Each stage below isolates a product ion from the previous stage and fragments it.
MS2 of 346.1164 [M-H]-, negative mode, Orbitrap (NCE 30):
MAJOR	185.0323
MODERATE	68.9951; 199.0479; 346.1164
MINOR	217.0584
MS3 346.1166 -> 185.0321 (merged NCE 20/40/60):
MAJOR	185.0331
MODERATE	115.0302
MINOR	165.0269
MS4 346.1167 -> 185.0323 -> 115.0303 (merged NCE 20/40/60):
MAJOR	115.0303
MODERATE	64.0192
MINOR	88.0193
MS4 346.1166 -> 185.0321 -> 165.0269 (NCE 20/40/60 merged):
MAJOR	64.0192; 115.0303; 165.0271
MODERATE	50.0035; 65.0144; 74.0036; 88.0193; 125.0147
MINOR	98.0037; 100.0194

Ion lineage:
C18H15F3N3O- -(C10H11NO)-> C8H4F3N2- -(CHF3)-> C7H3N2-
C18H15F3N3O- -(C10H11NO)-> C8H4F3N2- -(FH)-> C8H3F2N2-
formula: C18H16F3N3O
smiles: Cc1cc(C)cc(NC(=O)Cn2c(C(F)(F)F)nc3ccccc32)c1
